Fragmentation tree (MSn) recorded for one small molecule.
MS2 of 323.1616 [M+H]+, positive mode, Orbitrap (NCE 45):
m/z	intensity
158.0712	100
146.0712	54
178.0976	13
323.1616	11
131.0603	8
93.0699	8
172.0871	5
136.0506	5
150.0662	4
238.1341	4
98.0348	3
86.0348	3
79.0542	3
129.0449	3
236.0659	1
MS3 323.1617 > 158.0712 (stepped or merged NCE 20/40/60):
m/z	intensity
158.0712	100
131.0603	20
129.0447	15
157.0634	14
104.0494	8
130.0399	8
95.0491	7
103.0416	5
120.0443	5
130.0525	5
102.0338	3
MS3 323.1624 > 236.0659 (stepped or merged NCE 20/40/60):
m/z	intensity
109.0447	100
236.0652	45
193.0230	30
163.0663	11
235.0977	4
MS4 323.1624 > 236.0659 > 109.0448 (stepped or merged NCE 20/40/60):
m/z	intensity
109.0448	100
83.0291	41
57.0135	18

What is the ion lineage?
C17H19N6O+ -(C8H11N3O)-> C9H8N3+
Q: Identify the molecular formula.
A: C17H18N6O
Q: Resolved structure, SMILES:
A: c1(C2C(C3CC3)CCN2c2ncnc3ccccc23)n[nH]c(=O)[nH]1
